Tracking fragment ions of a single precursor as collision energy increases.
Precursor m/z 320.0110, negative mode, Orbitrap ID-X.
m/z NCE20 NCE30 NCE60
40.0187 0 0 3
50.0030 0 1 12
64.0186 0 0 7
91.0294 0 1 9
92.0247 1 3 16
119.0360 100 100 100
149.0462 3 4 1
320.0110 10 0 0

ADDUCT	[M-H]-
FRAGMENTS	119.0360 C5H3N4-
FORMULA	C13H9Cl2N5O
SMILES	O=C(NCc1ccc(Cl)cc1Cl)c1ccc2nncn2n1
